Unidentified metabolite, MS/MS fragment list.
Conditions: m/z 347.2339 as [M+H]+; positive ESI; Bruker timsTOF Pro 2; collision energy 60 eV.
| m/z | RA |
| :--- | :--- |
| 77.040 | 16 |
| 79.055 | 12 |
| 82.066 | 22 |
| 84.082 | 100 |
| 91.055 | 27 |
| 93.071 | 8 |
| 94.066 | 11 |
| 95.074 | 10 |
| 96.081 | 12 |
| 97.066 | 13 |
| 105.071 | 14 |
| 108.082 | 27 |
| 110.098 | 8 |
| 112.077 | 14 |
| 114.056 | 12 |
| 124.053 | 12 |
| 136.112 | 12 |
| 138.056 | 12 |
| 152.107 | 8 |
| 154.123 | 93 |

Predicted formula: C20H30N2O3. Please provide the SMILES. O(CCN1CCC(C2OCCC2C(N)=O)CC1)c1c(C)cccc1C.
